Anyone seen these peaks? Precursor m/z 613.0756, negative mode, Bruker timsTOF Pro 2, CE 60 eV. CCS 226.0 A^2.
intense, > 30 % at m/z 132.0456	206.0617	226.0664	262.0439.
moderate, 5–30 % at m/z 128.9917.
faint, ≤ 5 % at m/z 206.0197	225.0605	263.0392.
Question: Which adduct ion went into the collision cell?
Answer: [2M-H]-
Question: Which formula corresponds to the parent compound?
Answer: C15H11ClFNO3
Question: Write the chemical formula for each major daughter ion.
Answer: 262.0439 C14H10ClFNO-; 132.0456 C8H6NO-; 128.9917 C6H3ClF-
Question: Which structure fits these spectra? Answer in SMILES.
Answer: O=C(O)Cc1cccc(NC(=O)c2ccc(F)cc2Cl)c1
